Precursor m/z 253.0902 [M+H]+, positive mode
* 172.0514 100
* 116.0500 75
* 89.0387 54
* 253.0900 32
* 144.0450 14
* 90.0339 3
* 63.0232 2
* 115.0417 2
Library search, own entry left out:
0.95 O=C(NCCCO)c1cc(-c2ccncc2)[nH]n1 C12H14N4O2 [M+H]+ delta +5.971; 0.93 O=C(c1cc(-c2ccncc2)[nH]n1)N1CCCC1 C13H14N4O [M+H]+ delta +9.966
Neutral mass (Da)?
252.0823
Possible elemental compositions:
C11H10F2N4O (+2.6 ppm), C11H13FN4S (-6.2 ppm), C5H12F4N4O3 (-6.5 ppm), C8H17ClN4OS (+7.0 ppm); 19 CHNOPSFCl formulas within 10 ppm
Anyone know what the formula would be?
C11H10F2N4O
What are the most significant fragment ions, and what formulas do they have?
172.0514 C9H6N3O+
What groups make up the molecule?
amide, pyridine, pyrazole
Identify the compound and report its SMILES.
O=C(NCC(F)F)c1cc(-c2ccncc2)[nH]n1
Instrument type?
Bruker timsTOF Pro 2
CE:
stepped 20/40/60 eV
CCS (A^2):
159.9
